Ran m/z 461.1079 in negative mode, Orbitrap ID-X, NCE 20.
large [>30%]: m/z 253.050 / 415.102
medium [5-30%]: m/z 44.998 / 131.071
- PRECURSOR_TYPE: [M+HCOO]-
- Formula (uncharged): C21H20O9
- Fragment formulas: 415.102 C21H19O9-, 253.050 C15H9O4-, 131.071 C6H11O3-, 44.998 CHO2-
- Putative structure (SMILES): O=c1c(-c2ccc(O)cc2)coc2cc(OC3OC(CO)C(O)C(O)C3O)ccc12
- Identify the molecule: Daidzin
- List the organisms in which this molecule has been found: Glycine max, Pueraria montana, Trifolium pratense, Pueraria tuberosa and others
